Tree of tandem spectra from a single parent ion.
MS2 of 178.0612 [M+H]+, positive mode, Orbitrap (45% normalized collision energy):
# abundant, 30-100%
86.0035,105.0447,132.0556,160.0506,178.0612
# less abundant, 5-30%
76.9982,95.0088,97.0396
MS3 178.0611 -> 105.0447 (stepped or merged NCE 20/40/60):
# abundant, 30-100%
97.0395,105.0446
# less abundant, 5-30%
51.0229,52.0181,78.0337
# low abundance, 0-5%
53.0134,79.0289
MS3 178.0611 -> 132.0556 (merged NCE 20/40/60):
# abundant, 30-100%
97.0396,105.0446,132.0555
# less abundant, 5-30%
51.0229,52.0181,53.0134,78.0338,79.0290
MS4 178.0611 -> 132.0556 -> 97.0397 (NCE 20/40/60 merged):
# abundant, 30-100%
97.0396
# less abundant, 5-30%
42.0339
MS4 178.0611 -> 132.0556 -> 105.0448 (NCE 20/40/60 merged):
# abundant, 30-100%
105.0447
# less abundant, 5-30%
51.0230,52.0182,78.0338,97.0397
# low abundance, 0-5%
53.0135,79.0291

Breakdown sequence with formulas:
C8H8N3O2+ -(CH2O2)-> C7H6N3+ -(CHN)-> C6H5N2+
1. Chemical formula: C8H7N3O2
2. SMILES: Cc1nn2cccnc2c1C(=O)O
